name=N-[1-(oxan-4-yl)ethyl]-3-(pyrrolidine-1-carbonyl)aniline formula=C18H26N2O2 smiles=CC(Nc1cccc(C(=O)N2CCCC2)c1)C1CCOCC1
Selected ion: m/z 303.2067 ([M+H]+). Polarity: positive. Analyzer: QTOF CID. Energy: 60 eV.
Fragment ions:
mass=92.050, height=100 (C6H6N+) | mass=120.045, height=61 (C7H6NO+) | mass=119.073, height=60 (C8H9N+) | mass=118.066, height=21 (C8H8N+) | mass=98.061, height=16 (C5H8NO+) | mass=95.086, height=11 (C7H11+) | mass=65.039, height=8 (C5H5+) | mass=91.055, height=8
